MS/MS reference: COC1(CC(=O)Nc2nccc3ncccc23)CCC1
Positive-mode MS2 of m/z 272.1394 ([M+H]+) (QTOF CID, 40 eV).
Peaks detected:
# intense [>30%]
129.0455 [C8H5N2+], 146.0721 [C8H8N3+], 172.0513 [C9H6N3O+]
# moderate [5-30%]
85.0657 [C5H9O+]
# faint [<5%]
95.0496 [C6H7O+]
Ion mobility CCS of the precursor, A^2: 158.8
